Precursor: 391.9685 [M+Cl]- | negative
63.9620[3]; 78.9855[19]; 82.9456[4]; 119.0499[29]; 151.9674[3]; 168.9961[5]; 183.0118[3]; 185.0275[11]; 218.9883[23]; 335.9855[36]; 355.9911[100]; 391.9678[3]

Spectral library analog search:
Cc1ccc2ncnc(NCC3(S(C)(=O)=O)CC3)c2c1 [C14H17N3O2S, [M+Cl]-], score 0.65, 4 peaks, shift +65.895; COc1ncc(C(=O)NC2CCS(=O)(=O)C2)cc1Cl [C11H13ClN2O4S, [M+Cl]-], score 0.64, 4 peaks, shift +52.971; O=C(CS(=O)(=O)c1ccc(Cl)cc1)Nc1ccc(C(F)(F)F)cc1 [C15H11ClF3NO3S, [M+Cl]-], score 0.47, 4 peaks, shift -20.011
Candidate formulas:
C9H12Cl2F3NO6 (-0.8 ppm), C11H14ClFNO5PS (-3.3 ppm), C12H14Cl2FNO4S (-3.8 ppm); 67 CHNOPSFCl formulas within 5 ppm
Which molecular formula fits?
C12H14Cl2FNO4S
Label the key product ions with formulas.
355.9911 C12H13Cl2FNO4S-, 335.9855 C12H12Cl2NO4S-, 185.0275 C8H9O3S-, 168.9961 C7H5O3S-, 78.9855 CH3O2S-
Parent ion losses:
ClH (hydrogen chloride) to 355.9911
What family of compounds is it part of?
Benzenesulfonyl compounds
SMILES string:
CS(=O)(=O)c1ccc(C(O)C(CF)NC(=O)C(Cl)Cl)cc1
Best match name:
Florfenicol
Which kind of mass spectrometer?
Orbitrap ID-X
Which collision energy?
NCE 15/20/60 merged
